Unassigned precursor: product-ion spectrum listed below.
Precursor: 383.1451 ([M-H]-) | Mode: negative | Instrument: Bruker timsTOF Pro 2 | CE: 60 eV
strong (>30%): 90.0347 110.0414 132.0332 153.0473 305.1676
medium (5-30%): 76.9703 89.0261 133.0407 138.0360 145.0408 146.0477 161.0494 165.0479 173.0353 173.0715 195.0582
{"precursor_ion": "C18H24FN2O4S-", "fragments": "305.1676 C17H22FN2O2-; 153.0473 C7H6FN2O-; 132.0332 C7H4N2O-; 110.0414 C6H5FN-; 90.0347 C6H4N-", "formula": "C18H25FN2O4S", "smiles": "c1cc(F)c(NS(C)(=O)=O)cc1C(=O)NCC1CCC2(CCCCC2)O1"}
